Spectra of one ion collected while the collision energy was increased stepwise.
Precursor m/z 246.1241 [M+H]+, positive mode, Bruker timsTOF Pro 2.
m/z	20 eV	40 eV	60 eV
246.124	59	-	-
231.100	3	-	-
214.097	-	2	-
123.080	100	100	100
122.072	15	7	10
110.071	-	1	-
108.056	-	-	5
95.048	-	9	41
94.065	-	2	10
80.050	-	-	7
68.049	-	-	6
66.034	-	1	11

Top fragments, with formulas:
122.072 C6H8N3+, 95.048 C6H7O+
MolecularFormula:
C13H15N3O2
Assigned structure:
COc1ccc(OCc2nnc3n2CCC3)cc1
